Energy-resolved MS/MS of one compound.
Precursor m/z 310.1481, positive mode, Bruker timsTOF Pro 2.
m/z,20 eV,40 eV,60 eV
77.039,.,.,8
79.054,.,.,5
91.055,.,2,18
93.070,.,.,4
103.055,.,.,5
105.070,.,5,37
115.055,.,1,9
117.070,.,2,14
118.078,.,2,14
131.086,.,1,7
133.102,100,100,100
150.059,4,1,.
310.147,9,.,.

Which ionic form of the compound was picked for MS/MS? [M+H]+
Q: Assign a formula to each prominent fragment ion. 133.102 C10H13+, 118.078 C9H10+, 117.070 C9H9+, 105.070 C8H9+, 91.055 C7H7+
Which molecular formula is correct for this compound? C16H23NO3S
Canonical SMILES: Cc1cc(C)c(CC(=O)NC2CCS(=O)(=O)C2C)c(C)c1
Exam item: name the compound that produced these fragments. N-[(2S,3S)-2-methyl-1,1-dioxo-1lambda6-thiolan-3-yl]-2-(2,4,6-trimethylphenyl)acetamide
